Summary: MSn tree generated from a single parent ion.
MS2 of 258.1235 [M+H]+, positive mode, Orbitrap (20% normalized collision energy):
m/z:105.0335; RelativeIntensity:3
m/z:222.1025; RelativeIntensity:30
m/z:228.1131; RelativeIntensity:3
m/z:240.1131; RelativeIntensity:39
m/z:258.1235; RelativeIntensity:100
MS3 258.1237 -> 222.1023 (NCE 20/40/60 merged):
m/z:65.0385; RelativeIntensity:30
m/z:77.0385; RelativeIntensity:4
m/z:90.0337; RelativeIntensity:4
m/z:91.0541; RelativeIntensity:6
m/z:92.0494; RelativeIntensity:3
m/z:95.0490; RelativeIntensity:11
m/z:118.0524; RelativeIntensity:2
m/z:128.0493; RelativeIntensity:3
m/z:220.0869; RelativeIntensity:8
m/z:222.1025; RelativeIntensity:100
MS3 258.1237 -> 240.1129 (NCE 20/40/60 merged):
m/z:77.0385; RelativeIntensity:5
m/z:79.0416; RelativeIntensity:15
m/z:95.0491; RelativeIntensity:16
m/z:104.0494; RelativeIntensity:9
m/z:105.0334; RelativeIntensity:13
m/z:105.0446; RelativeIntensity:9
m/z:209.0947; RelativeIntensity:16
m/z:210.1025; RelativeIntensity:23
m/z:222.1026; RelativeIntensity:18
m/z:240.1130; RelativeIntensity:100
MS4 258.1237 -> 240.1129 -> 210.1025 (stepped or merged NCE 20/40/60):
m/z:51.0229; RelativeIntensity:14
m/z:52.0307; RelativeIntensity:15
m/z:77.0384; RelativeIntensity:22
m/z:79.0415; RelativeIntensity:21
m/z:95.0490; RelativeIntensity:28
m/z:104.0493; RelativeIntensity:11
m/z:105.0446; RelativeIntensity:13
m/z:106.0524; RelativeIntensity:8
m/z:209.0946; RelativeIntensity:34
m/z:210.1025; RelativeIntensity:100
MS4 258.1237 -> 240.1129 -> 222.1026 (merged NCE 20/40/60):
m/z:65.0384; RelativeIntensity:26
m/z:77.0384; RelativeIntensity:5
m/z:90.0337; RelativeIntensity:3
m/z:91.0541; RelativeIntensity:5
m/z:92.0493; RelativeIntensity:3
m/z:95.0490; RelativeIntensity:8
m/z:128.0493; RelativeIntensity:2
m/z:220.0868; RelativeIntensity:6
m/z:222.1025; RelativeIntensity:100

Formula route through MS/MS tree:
C14H16N3O2+ -(H4O2)-> C14H12N3+
C14H16N3O2+ -(H2O)-> C14H14N3O+ -(CH2O)-> C13H12N3+
C14H16N3O2+ -(H2O)-> C14H14N3O+ -(H2O)-> C14H12N3+
Formula	C14H15N3O2
Smiles	c1ccccc1C(=O)Nc1cc(C2CCCO2)n[nH]1
